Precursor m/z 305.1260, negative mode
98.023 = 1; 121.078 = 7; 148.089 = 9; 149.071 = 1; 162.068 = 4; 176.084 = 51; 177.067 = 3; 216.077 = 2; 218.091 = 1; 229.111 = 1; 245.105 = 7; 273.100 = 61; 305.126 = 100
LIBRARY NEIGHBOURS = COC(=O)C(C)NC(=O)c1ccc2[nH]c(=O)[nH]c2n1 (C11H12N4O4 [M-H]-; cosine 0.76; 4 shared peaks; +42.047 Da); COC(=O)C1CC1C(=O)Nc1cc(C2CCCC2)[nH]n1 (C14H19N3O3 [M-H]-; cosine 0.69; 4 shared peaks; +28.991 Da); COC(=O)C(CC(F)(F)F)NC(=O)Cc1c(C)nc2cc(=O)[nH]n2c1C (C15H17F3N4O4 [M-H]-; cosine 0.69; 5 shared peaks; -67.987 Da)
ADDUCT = [M-H]-
NEUTRAL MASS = 306.1328
FORMULA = C14H18N4O4
NEUTRAL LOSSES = CH4O (methanol) to 273.100
GROUPS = ester; amide; methoxy; pyrazole; pyrimidine
SMILES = COC(=O)C(C)NC(=O)Cc1c(C)nc2cc(=O)[nH]n2c1C
INSTRUMENT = Bruker timsTOF Pro 2
COLLISION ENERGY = 20/40/60 eV combined
CCS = 171.6
